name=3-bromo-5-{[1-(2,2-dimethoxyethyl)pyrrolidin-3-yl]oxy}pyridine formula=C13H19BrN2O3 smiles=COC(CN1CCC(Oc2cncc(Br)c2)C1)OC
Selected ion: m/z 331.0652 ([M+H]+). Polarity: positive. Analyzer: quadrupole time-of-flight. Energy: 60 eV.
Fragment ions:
+++, above 30% of base peak:
126.092 [C7H12NO+], 110.061 [C6H8NO+], 94.066 [C6H8N+], 83.036 [C4H5NO+], 82.065 [C5H8N+]
++, 5-30%:
255.013 [C10H12BrN2O+], 173.956 [C5H5BrNO+], 132.046 [C8H6NO+], 111.069 [C6H9NO+], 104.050 [C7H6N+], 96.081 [C6H10N+], 95.073 [C6H9N+], 95.037 [C5H5NO+], 94.029 [C5H4NO+], 92.050 [C6H6N+], 86.060 [C4H8NO+], 84.045 [C4H6NO+], 80.050 [C5H6N+], 78.034 [C5H4N+], 68.050 [C4H6N+]
Ion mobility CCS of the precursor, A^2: 169.9
